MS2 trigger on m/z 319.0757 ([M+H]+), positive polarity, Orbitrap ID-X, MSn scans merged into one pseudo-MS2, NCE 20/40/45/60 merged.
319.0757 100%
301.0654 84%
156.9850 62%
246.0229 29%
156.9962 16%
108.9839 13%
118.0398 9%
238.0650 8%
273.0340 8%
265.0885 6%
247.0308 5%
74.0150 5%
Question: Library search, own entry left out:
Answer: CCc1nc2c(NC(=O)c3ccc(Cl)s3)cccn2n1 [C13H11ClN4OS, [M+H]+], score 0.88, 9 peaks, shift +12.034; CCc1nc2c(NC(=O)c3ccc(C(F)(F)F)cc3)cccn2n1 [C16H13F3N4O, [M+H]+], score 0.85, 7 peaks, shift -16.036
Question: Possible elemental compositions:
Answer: C15H12ClFN4O (+0.2 ppm), C13H8F2N6O2 (+2.3 ppm), C7H10F4N6O4 (-4.8 ppm); 39 CHNOPSFCl formulas within 5 ppm
Question: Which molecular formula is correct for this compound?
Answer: C15H12ClFN4O
Question: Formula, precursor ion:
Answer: C15H13ClFN4O+
Question: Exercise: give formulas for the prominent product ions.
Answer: 301.0654 C15H11ClFN4+; 273.0340 C13H7ClFN4+; 265.0885 C15H10FN4+; 156.9850 C7H3ClFO+; 118.0398 C6H4N3+; 108.9839 C6H2Cl+
Question: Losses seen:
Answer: H2O (water) to 301.0654
Question: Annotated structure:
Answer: CCc1nc2c(NC(=O)c3ccc(F)c(Cl)c3)cccn2n1
Question: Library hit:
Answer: 3-CHLORO-N-{2-ETHYL-[1,2,4]TRIAZOLO[1,5-A]PYRIDIN-8-YL}-4-FLUOROBENZAMIDE
